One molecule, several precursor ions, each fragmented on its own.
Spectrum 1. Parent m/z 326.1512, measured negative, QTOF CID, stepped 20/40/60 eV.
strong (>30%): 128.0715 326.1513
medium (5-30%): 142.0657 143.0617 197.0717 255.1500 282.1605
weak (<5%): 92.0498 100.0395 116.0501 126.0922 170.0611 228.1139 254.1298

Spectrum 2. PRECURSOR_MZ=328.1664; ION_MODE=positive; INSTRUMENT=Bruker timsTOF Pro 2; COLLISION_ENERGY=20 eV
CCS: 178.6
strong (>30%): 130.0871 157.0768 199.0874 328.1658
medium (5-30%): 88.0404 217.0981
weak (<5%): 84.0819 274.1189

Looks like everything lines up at 327.1585 from 326.1512 as [M-H]-, 327.1591 from 328.1664 as [M+H]+ neutral.
{"formula": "C18H21N3O3", "fragments": "from the [M+H]+ precursor, 217.0981 C12H13N2O2+; 199.0874 C12H11N2O+; 157.0768 C10H9N2+; 130.0871 C6H12NO2+; 88.0404 C3H6NO2+", "smiles": "c1nn(-c2ccccc2)cc1CCC(=O)N(CC(=O)O)C1CCC1"}
